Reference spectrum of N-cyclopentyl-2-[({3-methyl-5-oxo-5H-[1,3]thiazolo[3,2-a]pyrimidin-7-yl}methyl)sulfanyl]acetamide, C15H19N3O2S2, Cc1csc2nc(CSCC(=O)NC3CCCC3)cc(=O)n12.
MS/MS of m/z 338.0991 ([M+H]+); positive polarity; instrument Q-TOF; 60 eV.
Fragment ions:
113.0176 7
125.0182 35 C5H5N2S+
139.0333 100 C6H7N2S+
149.0172 8 C7H5N2S+
151.0333 64 C7H7N2S+
152.0407 32 C7H8N2S+
163.0332 12 C8H7N2S+
164.0410 20
167.0279 8 C7H7N2OS+
168.9894 25 C6H5N2S2+
178.0202 10 C8H6N2OS+
180.0359 6 C8H8N2OS+
183.0054 98 C7H7N2S2+
197.0213 36 C8H9N2S2+
211.0006 27 C8H7N2OS2+
225.0160 9 C9H9N2OS2+
